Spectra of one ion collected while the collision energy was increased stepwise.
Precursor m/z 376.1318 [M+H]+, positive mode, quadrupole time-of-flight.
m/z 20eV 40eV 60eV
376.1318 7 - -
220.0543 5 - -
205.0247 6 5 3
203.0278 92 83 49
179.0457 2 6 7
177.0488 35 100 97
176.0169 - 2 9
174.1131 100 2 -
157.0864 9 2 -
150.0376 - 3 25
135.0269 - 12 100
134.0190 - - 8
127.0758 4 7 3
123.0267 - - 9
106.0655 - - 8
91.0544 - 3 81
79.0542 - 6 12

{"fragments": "203.0278 C10H7N2OS+; 177.0488 C9H9N2S+; 174.1131 C8H16NO3+; 91.0544 C7H7+; 79.0542 C6H7+", "formula": "C18H21N3O4S", "smiles": "COC(=O)CC1(NC(=O)Nc2ncc(-c3ccccc3)s2)CCOCC1"}
